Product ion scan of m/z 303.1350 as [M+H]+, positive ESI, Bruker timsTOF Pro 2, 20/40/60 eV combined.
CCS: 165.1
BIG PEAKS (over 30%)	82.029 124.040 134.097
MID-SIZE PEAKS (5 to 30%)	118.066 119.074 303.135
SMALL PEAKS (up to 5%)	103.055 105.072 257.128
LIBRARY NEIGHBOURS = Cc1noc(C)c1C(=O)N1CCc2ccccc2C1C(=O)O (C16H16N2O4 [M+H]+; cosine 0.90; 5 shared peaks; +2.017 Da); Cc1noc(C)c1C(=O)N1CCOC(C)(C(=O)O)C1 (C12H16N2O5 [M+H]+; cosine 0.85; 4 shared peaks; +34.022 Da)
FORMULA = C16H18N2O4
PRECURSOR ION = C16H19N2O4+
FRAGMENTS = 257.128 C15H17N2O2+; 134.097 C9H12N+; 124.040 C6H6NO2+; 119.074 C8H9N+; 118.066 C8H8N+; 82.029 C4H4NO+
GROUPS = carboxylic acid; amide; benzene ring
SMILES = Cc1noc(C)c1C(=O)N(C)C(Cc1ccccc1)C(=O)O
